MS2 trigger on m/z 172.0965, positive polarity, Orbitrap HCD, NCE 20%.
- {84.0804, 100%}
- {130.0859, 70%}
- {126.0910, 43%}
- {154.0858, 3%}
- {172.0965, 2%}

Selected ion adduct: [M+H]+. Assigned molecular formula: C8H13NO3. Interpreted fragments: 154.0858 C8H12NO2+, 130.0859 C6H12NO2+, 126.0910 C7H12NO+, 84.0804 C5H10N+. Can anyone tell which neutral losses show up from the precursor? H2O (water) to 154.0858, C2H2O (ketene) to 130.0859, CH2O2 (formic acid (or H2O + CO)) to 126.0910. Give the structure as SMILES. CC(=O)NC1(C(=O)O)CCCC1.
